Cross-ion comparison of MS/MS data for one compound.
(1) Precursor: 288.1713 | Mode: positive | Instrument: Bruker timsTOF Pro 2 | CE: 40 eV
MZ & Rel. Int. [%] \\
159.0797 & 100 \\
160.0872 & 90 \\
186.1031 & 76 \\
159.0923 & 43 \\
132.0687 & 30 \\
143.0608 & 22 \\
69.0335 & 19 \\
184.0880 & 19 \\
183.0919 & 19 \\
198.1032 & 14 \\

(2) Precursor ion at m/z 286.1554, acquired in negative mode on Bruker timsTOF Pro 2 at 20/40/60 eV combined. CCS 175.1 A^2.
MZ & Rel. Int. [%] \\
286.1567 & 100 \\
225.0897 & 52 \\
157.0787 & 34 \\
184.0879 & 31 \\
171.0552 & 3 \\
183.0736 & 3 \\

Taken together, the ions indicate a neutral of 287.1640 from 288.1713 as [M+H]+; 287.1627 from 286.1554 as [M-H]-.
1. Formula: C16H21N3O2
2. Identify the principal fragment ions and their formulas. from the [M-H]- precursor, 184.0879 C11H10N3-; 157.0787 C10H9N2-
3. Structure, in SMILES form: CCOC1CC(Nc2ncnc3c(C)cccc23)C1OC
